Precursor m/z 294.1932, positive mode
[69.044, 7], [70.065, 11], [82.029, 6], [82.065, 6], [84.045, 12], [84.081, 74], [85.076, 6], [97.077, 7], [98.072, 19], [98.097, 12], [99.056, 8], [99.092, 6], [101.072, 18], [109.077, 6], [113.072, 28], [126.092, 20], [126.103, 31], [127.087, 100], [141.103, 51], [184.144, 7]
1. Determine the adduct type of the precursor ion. [M+H]+
2. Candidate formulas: C14H23N5O2 (+2.6 ppm), C9H24ClN9 (+5.5 ppm), C13H27NO6 (+7.1 ppm), C11H27N5O2S (-8.9 ppm); 9 CHNOPSFCl formulas within 10 ppm
3. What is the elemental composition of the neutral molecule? C14H23N5O2
4. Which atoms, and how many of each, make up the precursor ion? C14H24N5O2+
5. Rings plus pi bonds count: 6
6. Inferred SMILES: CC(=O)N1CCCN(C(=O)NC(C)Cn2ccnc2)CC1
7. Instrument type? Bruker timsTOF Pro 2
8. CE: 60 eV
9. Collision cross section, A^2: 160.6
